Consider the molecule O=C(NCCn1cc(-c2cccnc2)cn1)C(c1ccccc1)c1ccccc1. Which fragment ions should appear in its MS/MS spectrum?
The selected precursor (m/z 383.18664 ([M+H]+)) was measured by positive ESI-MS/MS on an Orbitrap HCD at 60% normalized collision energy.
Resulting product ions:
large (above 30% of base peak): 146.07112 [C8H8N3+] 167.08553 [C13H11+] | medium (5-30%): 118.06489 [C8H8N+] 158.07118 [C9H8N3+] | small (below 5%): 91.05391 [C7H7+] 117.05708 [C8H7N+] 132.08057 [C9H10N+] 152.06200 159.07913 [C9H9N3+] 165.07002 [C13H9+] 189.11351 [C10H13N4+] 238.12328 [C16H16NO+]
